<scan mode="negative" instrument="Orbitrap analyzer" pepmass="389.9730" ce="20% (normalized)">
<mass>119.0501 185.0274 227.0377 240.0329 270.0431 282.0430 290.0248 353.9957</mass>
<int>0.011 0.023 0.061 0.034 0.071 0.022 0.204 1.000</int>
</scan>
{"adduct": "[M+Cl]-", "formula": "C12H15Cl2NO5S", "name": "thiamphenicol", "smiles": "c1cc(C(O)C(CO)NC(=O)C(Cl)Cl)ccc1S(C)(=O)=O"}
